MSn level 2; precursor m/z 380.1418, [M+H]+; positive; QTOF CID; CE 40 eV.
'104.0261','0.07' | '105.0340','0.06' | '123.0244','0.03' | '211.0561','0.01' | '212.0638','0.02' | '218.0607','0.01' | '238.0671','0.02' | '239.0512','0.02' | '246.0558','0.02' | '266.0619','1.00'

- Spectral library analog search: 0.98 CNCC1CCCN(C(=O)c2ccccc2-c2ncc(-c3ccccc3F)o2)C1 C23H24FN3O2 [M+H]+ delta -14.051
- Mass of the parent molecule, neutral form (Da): 379.1332
- Which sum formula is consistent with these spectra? C21H18FN3O3
- What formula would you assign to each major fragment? 266.0619 C16H9FNO2+; 105.0340 C7H5O+
- Mass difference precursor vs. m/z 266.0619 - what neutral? C5H10N2O
- Any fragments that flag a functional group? 105.0340 = benzoyl
- Ring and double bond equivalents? 14
- Deduced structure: c1cccc(F)c1-c1cnc(-c2ccccc2C(=O)N2CCNC(=O)CC2)o1
